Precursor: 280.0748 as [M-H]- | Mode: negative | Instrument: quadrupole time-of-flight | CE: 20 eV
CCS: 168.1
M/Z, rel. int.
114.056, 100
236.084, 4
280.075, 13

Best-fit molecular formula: C14H16ClNO3
Top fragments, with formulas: 236.084 C13H15ClNO-, 114.056 C5H8NO2-
Functional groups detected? carboxylic acid; amide; benzene ring; pyrrolidine; aryl chloride
Proposed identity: (2R)-1-[2-(3-chlorophenyl)propanoyl]pyrrolidine-2-carboxylic acid
Translate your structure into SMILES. CC(C(=O)N1CCCC1C(=O)O)c1cccc(Cl)c1
